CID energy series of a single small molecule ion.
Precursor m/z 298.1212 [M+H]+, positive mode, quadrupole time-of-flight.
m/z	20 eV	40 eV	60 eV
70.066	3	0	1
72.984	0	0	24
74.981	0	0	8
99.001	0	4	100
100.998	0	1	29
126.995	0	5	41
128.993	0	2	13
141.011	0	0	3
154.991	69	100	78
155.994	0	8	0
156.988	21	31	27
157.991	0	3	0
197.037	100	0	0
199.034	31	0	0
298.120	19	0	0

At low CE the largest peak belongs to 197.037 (C10H10ClO2+); by high CE, 99.001 (C5H4Cl+) is largest.
MolecularFormula: C15H20ClNO3. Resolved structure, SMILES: C(=O)(c1ccc(OC(C)C)cc1Cl)N1CCC1COC.
